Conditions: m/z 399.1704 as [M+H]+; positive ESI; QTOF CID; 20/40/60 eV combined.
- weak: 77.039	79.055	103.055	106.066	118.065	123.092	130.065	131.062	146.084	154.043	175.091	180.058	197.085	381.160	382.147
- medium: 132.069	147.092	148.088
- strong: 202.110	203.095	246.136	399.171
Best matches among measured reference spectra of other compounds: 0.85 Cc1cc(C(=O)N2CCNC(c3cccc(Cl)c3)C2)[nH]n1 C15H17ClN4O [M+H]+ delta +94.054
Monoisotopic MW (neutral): 398.1622
Formula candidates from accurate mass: C20H23ClN6O (+2.4 ppm), C15H23ClF4N6 (+5.6 ppm), C16H25F3N2O6 (-8.4 ppm), C12H22ClF3N10 (-9.6 ppm); 118 CHNOPSFCl formulas within 10 ppm
Deduce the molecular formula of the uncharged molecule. C20H23ClN6O
Annotation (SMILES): Cc1nn(C)c(C)c1-c1cc(C(=O)N2CCNCC2c2cccc(Cl)c2)[nH]n1
